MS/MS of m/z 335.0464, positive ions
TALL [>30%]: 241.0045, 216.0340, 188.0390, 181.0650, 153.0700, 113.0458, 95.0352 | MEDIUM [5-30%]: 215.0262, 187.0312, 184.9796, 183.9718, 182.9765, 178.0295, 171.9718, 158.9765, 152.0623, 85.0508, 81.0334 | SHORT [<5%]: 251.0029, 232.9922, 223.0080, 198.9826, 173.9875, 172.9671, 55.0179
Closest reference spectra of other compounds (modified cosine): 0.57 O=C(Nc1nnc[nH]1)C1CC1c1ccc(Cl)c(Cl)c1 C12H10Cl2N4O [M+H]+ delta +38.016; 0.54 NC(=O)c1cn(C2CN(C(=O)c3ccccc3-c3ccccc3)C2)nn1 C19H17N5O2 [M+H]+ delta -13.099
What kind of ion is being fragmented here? [M+H]+
Candidate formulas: C11H15N2O6PS (+0.8 ppm), C15H12Cl2N4O (+0.9 ppm), C16H9F3N2OS (+1.1 ppm), C12H11N6O2PS (-3.2 ppm), C14H14F3O2PS (-3.9 ppm); 57 CHNOPSFCl formulas within 5 ppm
Anyone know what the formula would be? C15H12Cl2N4O
Formula, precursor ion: C15H13Cl2N4O+
From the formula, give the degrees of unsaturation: 11
Any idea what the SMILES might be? Clc1ccc(C2CC(c3ccco3)n3ncnc3N2)cc1Cl
Instrument: Orbitrap ID-X
Collision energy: NCE 60
